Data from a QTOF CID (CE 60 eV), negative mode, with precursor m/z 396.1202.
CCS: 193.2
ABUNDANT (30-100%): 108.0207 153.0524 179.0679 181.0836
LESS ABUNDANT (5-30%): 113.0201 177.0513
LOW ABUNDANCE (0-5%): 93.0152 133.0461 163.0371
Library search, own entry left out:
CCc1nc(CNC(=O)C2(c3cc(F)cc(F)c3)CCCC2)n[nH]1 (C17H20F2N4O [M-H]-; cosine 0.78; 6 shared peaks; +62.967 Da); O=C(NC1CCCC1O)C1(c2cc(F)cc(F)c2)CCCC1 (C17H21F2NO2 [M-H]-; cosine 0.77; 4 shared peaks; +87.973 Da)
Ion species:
[M-H]-
Neutral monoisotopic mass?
397.1272
Which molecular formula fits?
C18H21F2N3O3S
What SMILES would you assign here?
CS(=O)(=O)CCn1ccc(NC(=O)C2(c3cc(F)cc(F)c3)CCCC2)n1
